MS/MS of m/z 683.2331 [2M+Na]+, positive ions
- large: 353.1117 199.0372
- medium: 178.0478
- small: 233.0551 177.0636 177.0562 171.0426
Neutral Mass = 330.1216
Formula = C17H18N2O5
Precursor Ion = C34H36N4NaO10+
Smiles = CC(C)c1cc(C(=O)NC(C(=O)O)c2ccc3c(c2)CCO3)no1
Instrument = Bruker timsTOF Pro 2
Collision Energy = 40 eV
Ccs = 269.1
